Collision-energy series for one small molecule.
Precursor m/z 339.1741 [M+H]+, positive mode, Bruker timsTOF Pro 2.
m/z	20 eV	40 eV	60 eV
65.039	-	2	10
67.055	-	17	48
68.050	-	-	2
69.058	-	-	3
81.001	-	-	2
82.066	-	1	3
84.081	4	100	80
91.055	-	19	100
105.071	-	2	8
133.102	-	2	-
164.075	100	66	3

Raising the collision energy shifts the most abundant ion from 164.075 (C6H14NO2S+) to 91.055 (C7H7+).
Which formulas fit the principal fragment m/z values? 164.075 C6H14NO2S+; 91.055 C7H7+; 84.081 C5H10N+; 67.055 C5H7+. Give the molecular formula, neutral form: C17H26N2O3S. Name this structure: 3-[(1-methanesulfonylcyclobutyl)methyl]-1-(3-phenylbutan-2-yl)urea. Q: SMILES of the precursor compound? CC(NC(=O)NCC1(S(C)(=O)=O)CCC1)C(C)c1ccccc1.
